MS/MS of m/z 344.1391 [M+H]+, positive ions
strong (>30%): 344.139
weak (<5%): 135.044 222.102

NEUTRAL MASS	343.1321
CANDIDATE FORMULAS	C21H17N3O2 (-0.7 ppm), C13H19ClFN7O (-1.6 ppm), C15H22ClF4NO (-2.3 ppm), C9H20F2N7O3P (-4.4 ppm); 30 CHNOPSFCl formulas within 5 ppm
FORMULA	C21H17N3O2
GROUPS	aniline nitrogen; benzene ring; imidazole
SMILES	c1cc(NCc2ccc3c(c2)OCO3)cc(-c2nc3ccccc3[nH]2)c1
INSTRUMENT	Orbitrap ID-X
COLLISION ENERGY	20% (normalized)
